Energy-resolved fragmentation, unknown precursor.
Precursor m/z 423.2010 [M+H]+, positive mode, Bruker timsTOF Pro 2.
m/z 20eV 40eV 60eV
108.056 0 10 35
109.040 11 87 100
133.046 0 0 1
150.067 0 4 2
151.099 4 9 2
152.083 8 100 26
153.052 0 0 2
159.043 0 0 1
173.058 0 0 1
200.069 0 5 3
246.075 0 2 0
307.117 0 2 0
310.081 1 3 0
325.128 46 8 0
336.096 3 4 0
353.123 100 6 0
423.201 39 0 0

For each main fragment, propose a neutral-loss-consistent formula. 353.123 C16H16F3N4O2+; 325.128 C15H16F3N4O+; 108.056 C5H6N3+
Formula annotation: C21H25F3N4O2
Can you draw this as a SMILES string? CCC(CC)n1nc(C)cc1C(=O)N1CCNC(=O)C1c1ccc(C(F)(F)F)cc1
